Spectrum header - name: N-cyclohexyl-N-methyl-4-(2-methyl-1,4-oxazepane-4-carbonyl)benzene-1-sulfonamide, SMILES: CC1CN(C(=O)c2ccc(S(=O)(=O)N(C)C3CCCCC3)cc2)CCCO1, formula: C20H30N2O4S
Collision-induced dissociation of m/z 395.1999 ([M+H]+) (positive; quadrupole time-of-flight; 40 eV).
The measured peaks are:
strong (>30%): 105.034 [C7H5O+] 216.139 280.101 [C14H18NO3S+]
medium (5-30%): 77.039 [C6H5+] 134.061 [C8H8NO+] 198.023 [C8H8NO3S+] 395.201 [C20H31N2O4S+]
weak (<5%): 313.123 [C14H21N2O4S+]
CCS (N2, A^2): 202.7
